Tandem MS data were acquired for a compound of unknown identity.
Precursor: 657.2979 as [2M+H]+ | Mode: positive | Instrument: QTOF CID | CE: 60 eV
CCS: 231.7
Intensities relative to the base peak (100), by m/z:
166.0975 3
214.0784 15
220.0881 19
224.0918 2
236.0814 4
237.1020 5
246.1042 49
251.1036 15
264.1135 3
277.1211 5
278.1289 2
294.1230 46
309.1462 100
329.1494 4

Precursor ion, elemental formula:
C32H35F2N12O2+
Predicted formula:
C16H17FN6O
What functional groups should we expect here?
methoxy, aniline nitrogen, benzene ring, pyrrolidine, pyrimidine, aryl fluoride
Please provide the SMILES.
COC1CC(c2nncn2C)N(c2ncnc3cccc(F)c23)C1
